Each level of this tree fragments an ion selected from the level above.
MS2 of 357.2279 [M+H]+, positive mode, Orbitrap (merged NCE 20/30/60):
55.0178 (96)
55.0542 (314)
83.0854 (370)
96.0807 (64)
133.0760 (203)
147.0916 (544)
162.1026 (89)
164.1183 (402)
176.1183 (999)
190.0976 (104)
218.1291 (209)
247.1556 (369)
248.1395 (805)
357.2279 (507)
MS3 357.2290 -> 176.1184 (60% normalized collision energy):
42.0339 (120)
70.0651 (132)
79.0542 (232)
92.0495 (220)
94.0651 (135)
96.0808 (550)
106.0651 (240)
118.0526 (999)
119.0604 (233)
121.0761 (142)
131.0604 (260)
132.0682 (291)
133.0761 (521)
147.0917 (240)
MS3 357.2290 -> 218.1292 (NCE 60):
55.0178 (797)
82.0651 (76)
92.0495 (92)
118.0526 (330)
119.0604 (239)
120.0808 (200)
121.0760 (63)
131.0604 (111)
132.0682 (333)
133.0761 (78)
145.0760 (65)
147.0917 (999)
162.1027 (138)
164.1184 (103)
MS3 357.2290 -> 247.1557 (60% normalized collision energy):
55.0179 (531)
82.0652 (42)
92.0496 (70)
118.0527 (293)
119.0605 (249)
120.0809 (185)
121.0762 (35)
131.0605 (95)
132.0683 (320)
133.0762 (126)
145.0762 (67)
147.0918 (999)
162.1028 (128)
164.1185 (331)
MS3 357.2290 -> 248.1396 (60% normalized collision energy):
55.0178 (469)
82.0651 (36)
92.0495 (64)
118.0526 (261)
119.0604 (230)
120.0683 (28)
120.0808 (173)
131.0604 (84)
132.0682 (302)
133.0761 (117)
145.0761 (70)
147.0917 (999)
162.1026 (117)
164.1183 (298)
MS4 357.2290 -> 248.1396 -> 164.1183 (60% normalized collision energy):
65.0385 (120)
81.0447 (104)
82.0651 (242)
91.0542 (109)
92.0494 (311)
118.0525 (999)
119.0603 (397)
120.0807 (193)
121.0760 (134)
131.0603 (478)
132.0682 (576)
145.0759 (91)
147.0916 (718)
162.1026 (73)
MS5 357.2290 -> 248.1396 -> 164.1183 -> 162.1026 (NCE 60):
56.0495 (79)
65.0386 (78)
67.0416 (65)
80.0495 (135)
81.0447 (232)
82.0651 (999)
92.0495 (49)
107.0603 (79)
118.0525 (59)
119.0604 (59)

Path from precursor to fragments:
C20H29N4O2+ -(C10H15NO2)-> C10H14N3+
C20H29N4O2+ -(C8H13NO)-> C12H16N3O+
C20H29N4O2+ -(C7H10O)-> C13H19N4O+
Formula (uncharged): C20H28N4O2. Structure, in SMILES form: O=C(C1CN(C(=O)C2CCCCC2)C1)N1CCC(c2ccncn2)CC1.
